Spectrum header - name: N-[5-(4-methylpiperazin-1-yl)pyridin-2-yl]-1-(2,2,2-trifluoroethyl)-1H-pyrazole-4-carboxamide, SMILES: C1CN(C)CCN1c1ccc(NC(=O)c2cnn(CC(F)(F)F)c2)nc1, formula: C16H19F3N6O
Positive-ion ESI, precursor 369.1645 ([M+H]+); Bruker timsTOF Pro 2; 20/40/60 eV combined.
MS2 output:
<5%:
70.066 97.077 135.092 136.095 161.095 294.096 312.106
5-30%:
119.061 133.074 148.088 176.119 351.154
>30%:
177.028 369.165
CCS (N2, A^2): 199.6
